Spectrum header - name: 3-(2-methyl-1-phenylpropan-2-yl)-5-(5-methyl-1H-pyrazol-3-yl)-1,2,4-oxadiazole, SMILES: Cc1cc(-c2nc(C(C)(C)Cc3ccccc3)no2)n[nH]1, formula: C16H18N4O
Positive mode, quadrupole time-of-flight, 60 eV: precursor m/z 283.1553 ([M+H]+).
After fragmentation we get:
above 30% of base peak: [109.0402 [C5H5N2O+]]
5-30%: [106.0651,118.0654,143.0734,158.0968,159.0935 [C10H11N2+]]
below 5%: [91.0543 [C7H7+],115.0546 [C9H7+],117.0577,130.0657,142.0667,175.1233 [C11H15N2+]]
CCS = 165.0
